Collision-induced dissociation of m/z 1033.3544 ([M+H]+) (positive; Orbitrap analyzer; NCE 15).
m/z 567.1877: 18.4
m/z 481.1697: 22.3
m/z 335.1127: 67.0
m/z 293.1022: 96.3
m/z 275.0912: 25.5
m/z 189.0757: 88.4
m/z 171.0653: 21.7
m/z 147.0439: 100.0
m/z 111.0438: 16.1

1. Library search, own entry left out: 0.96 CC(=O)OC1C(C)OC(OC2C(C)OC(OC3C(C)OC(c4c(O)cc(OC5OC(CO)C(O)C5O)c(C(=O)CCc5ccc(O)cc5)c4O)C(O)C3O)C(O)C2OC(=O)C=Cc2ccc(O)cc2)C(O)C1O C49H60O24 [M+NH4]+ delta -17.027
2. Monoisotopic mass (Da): 1032.3475
3. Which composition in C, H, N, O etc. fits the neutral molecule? C49H60O24
4. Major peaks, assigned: 481.1697 C23H29O11+; 189.0757 C8H13O5+; 171.0653 C8H11O4+; 147.0439 C9H7O2+; 111.0438 C6H7O2+
5. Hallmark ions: 147.0439 = coumaroyl acylium
6. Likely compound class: Flavonoids / Flavonoid glycosides
7. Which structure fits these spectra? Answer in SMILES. CC(=O)OC1C(OC2C(C)OC(Oc3cc(O)c(C4OCC(O)C(O)C4OC4OC(C)C(O)C(O)C4O)c(O)c3C(=O)CCc3ccc(O)cc3)C(OC(=O)C=Cc3ccc(O)cc3)C2O)OC(C)C(O)C1O
